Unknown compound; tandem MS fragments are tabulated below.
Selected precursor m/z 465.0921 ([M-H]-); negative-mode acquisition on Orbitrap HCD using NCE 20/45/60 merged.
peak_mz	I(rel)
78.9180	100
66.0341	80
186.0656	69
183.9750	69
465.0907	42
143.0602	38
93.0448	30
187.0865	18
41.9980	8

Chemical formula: C23H23BrN4O2
Which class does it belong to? N-acylpiperidines
Contained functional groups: amide; benzene ring; pyridine; piperidine; aryl bromide
Chemical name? N-(4-BROMO-2-METHYLPHENYL)-1-[1-(PYRIDIN-3-YL)-1H-PYRROLE-2-CARBONYL]PIPERIDINE-4-CARBOXAMIDE
What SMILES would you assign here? Cc1cc(Br)ccc1NC(=O)C1CCN(C(=O)c2cccn2-c2cccnc2)CC1
